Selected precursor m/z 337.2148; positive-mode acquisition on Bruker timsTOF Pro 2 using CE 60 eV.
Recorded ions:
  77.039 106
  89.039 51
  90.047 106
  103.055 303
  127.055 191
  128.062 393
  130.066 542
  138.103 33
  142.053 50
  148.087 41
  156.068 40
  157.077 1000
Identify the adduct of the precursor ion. [M+H]+
Formula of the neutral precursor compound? C19H24N6
SMILES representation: CC(C)c1nc2n(n1)CC(NCc1ccc(-n3cccn3)cc1)CC2
